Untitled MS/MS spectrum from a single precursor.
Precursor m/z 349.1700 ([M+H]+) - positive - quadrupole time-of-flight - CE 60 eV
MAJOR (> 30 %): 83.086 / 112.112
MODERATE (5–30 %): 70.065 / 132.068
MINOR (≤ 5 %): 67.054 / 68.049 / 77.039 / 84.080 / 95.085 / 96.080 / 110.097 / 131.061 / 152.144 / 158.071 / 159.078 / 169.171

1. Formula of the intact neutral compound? C17H24N4O2S
2. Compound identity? N-[1-(2-methanesulfonylphenyl)-1H-pyrazol-4-yl]-5-methylazepan-4-amine
3. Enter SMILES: CC1CCNCCC1Nc1cnn(-c2ccccc2S(C)(=O)=O)c1
